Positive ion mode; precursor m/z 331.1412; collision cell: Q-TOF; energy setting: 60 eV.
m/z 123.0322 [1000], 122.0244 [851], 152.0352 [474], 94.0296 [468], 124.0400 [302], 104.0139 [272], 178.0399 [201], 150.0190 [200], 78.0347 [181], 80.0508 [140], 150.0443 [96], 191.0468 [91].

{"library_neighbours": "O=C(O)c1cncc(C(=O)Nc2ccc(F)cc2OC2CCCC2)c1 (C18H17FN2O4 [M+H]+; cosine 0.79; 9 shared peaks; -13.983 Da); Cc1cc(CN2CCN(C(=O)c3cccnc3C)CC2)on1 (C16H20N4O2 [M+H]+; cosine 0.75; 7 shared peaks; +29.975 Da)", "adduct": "[M+H]+", "formula": "C16H18N4O4", "smiles": "CC(C)C(NC(=O)c1cncc(C(=O)O)c1)c1nc(C2CC2)no1", "name": "5-{[1-(3-cyclopropyl-1,2,4-oxadiazol-5-yl)-2-methylpropyl]carbamoyl}pyridine-3-carboxylic acid"}
